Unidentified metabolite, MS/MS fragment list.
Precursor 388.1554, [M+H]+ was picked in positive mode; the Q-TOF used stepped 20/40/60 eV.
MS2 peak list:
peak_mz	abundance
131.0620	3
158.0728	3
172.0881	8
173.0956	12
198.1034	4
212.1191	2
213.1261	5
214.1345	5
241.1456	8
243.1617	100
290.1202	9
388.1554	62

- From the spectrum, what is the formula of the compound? C17H21N7O2S
- Tentative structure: Cn1nncc1S(=O)(=O)N1Cc2cnn(-c3ccncc3)c2CC(C)(C)C1
